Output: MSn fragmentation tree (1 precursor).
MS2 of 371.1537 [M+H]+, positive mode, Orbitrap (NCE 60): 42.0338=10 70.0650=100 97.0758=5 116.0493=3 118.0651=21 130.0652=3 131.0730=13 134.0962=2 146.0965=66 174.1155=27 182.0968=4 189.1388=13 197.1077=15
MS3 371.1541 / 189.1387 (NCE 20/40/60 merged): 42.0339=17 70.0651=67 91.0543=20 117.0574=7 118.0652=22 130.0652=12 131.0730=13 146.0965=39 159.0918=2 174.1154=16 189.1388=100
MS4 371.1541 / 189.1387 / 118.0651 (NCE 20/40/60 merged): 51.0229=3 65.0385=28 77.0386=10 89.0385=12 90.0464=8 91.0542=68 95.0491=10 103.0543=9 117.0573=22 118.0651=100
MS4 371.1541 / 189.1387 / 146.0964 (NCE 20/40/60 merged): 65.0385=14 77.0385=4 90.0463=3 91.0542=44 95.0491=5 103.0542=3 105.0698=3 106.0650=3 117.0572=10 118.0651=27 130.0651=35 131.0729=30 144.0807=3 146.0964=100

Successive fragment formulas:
C19H23N4O2S+, minus C7H6N2O2S gives C12H17N2+, minus C4H9N gives C8H8N+
C19H23N4O2S+, minus C7H6N2O2S gives C12H17N2+, minus C2H5N gives C10H12N+
Formula	C19H22N4O2S
Smiles	c1(N2CCN(CC3=NS(=O)(=O)c4ccccc4N3)CC2)ccccc1C
